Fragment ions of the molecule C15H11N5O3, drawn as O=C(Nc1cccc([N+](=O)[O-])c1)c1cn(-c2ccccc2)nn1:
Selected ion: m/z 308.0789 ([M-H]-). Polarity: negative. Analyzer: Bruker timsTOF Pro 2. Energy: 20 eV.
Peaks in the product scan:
+++ >30%: [161.036; 280.073; 116.051; 137.036 [C6H5N2O2-]]
++ 5-30%: [158.048; 252.075]
+ <5%: [205.076; 176.024; 131.035; 249.066]
CCS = 175.0
